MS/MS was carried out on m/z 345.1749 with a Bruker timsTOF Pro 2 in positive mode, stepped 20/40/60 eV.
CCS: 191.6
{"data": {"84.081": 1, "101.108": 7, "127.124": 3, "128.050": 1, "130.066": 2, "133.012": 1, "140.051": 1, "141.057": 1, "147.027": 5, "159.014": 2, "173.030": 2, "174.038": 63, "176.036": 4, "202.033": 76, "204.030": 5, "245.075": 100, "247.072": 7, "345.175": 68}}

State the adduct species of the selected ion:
[M+H]+
Monoisotopic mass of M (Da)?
344.1671
Best-matching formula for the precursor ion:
C18H25N4OS+
Major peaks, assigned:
245.075 C13H13N2OS+, 202.033 C11H8NOS+, 174.038 C10H8NS+
Which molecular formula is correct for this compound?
C18H24N4OS
Suggested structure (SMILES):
Cc1csc(-c2ccc(C(=O)NCCN3CCN(C)CC3)cc2)n1
